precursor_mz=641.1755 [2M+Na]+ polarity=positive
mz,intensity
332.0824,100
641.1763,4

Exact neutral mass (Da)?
309.0925
Provide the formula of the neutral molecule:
C14H13F2N3O3
Precursor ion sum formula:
C28H26F4N6NaO6+
Instrument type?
Bruker timsTOF Pro 2
Collision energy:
20 eV
Collision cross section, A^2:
220.3
